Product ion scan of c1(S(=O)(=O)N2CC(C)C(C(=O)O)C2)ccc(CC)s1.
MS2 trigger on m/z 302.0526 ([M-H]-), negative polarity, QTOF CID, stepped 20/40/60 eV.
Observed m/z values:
258.064 (100); 111.028 (38); 174.990 (18); 302.054 (9); 190.001 (5).
CCS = 166.4
